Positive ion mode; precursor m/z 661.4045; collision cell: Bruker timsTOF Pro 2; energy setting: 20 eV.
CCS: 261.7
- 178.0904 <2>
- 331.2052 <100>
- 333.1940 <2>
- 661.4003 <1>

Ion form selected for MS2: [2M+H]+
Empirical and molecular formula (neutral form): C16H30N2O3S
What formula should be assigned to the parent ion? C32H61N4O6S2+
Which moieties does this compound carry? sulfone; urea
What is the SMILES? CCC1CCCCC1NC(=O)NC1CCC(S(C)(=O)=O)CC1
Compound: 3-(2-ethylcyclohexyl)-1-[(1s,4s)-4-methanesulfonylcyclohexyl]urea
